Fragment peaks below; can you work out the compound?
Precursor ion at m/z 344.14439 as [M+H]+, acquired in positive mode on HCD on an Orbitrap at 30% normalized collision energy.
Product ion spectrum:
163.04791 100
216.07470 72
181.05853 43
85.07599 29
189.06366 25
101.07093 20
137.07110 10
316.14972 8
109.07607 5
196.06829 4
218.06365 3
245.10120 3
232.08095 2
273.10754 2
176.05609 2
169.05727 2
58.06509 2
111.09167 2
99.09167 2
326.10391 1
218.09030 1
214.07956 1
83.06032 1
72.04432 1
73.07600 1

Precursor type [M+H]+; M(neutral) = 344.14439 - 1.0073 = 343.1371 Da.
Note: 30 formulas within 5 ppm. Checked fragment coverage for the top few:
C13H16F3N7O +0.8 ppm, 99%
C14H21N3O7 -2.4 ppm, 99%
C11H21F3N5O2P -4.0 ppm, 96%
C15H25N3O2S2 -5.0 ppm, 96%
Fragments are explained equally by C13H16F3N7O and C14H21N3O7; identified formula C13H16F3N7O (+0.8 ppm, RDBE 8).
Reading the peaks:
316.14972 C12H17F3N7+, loss of carbon monoxide (CO)
163.04791 C6H6F3N2+, loss of C7H11N5O
101.07093 C4H9N2O+, loss of C9H8F3N5
85.07599 C4H9N2+, loss of C9H8F3N5O
Fragment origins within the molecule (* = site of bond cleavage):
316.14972 *CN(CCN*)Cc1cn(Cc2cc(C(F)(F)F)n(C)n2)nn1
163.04791 *Cc1cc(C(F)(F)F)n(C)n1
101.07093 *N1CCNC(=O)C1
Final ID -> Cn1nc(Cn2cc(CN3CCNC(=O)C3)nn2)cc1C(F)(F)F | C13H16F3N7O
